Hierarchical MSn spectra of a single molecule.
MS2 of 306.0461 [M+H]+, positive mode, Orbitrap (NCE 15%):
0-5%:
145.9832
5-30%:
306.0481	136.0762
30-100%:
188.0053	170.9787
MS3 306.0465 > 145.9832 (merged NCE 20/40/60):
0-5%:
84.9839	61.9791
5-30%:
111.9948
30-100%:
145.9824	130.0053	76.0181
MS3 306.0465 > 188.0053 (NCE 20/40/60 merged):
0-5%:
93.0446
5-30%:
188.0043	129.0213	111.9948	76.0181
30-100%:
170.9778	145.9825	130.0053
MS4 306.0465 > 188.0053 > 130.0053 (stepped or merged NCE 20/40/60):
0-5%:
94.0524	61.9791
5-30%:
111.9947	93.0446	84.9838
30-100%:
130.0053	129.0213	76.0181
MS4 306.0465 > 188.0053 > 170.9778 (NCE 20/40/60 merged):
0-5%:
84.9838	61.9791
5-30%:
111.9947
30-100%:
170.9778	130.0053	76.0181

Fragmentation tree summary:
C14H13ClN3OS+ -(C8H6O)-> C6H7ClN3S+ -(H3N)-> C6H4ClN2S+
Question: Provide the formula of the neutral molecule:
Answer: C14H12ClN3OS
Question: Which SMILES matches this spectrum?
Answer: O=C(Cc1ccccc1)NC(=S)Nc1ccc(Cl)cn1
